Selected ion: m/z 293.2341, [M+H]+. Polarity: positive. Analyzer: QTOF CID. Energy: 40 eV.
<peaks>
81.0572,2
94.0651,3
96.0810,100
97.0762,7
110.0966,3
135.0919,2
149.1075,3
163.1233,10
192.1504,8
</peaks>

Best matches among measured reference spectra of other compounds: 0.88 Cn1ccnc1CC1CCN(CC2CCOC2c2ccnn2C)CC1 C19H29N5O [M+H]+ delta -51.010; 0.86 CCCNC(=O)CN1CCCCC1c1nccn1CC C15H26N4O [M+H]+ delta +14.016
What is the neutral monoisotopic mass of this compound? 292.2263
Give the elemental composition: C16H28N4O
Elemental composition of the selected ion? C16H29N4O+
Putative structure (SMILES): CC(C)NC(=O)CCN1CCC(Cc2nccn2C)CC1
